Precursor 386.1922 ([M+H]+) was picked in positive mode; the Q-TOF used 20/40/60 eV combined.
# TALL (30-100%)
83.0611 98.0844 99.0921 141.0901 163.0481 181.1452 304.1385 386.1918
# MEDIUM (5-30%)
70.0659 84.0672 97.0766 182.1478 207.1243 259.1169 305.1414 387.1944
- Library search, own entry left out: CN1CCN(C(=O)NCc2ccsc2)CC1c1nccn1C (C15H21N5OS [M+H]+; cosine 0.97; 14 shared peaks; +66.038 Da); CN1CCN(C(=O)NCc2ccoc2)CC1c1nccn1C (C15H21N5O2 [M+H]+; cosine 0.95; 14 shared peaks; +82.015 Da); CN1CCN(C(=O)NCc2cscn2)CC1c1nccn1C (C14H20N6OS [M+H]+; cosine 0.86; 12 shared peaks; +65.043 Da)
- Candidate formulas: C16H22F3N7O (+2.9 ppm), C16H30F2NO5P (+5.1 ppm), C13H23N9O5 (+7.0 ppm), C18H31ClF3NS (+8.2 ppm), C20H29F2NO2S (-9.8 ppm); 67 CHNOPSFCl formulas within 10 ppm
- Give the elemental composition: C16H22F3N7O
- Annotate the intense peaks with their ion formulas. 304.1385 C12H17F3N5O+; 181.1452 C9H17N4+; 163.0481 C6H6F3N2+; 99.0921 C5H11N2+; 83.0611 C4H7N2+
- In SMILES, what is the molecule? CN1CCN(C(=O)NCc2cn(C)nc2C(F)(F)F)CC1c1nccn1C
